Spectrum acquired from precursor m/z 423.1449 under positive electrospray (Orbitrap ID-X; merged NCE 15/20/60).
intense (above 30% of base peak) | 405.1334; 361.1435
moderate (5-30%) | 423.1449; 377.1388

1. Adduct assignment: [M+H-H2O]+
2. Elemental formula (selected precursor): C24H23O7+
3. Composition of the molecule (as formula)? C24H24O8
4. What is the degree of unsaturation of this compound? 13
5. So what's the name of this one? Auranticin A
6. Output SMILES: O=C(O)C=C(C)c1cc(O)c(CO)c2c1C(=O)Oc1c(C)c(OC)cc(C(C)=CC)c1O2
7. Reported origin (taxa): Pycnidiophora aurantiaca
